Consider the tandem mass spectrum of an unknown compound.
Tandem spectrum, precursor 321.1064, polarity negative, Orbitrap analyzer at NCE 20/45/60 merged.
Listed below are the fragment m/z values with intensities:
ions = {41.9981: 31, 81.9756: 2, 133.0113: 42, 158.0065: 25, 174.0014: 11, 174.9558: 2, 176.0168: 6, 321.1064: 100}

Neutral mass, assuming [M-H]-: 321.1064 + 1.0073 = 322.1137 Da.
The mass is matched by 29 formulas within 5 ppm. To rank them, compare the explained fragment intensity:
C19H18N2OS -1.0 ppm, 98%
C16H19FN2O2S -4.5 ppm, 98%
C11H14N8O4 -0.4 ppm, 96%
C13H17F3N2O4 -1.1 ppm, 96%
C10H18F4N2O5 -4.7 ppm, 96%
Equal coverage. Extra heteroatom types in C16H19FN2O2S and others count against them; C19H18N2OS stands (-1.0 ppm, RDBE 12).
Annotated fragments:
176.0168 C9H6NOS-, loss of C10H11N
174.0014 C9H4NOS-, loss of C10H13N
158.0065 C9H4NS-, loss of C10H13NO
133.0113 C8H5S-, loss of C11H12N2O
41.9981 CNO-, loss of C18H17NS; cyanate
Q: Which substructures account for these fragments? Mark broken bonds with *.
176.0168 *NC(=O)c1csc2ccccc12
174.0014 *NC(=O)c1csc2ccccc12
133.0113 *c1csc2ccccc12
Match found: C19H18N2OS / Cc1cc(C)c(C=NNC(=O)c2csc3ccccc23)c(C)c1
